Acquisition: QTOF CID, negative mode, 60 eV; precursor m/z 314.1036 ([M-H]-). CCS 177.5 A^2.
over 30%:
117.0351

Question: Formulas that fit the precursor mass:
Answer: C17H17NO5 (+0.6 ppm), C10H20ClF2N5S (+4.0 ppm), C15H14FN5O2 (-7.2 ppm); 46 CHNOPSFCl formulas within 10 ppm
Question: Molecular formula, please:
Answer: C17H17NO5
Question: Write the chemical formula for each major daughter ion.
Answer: 117.0351 C8H5O-
Question: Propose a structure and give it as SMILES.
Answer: O=C(c1coc2ccccc12)N1CC2COCCC2(C(=O)O)C1
